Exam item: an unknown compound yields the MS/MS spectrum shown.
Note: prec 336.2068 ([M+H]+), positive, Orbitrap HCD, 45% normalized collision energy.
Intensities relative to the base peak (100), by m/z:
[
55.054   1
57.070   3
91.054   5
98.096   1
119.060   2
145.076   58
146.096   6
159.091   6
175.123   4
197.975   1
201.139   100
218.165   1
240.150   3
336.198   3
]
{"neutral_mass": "335.1998", "fragments": "201.139 C13H17N2+; 146.096 C10H12N+; 145.076 C9H9N2+", "formula": "C21H25N3O", "groups": "amide; benzene ring; imidazole", "smiles": "CC(C)Cn1c(C(C)NC(=O)Cc2ccccc2)nc2ccccc21"}
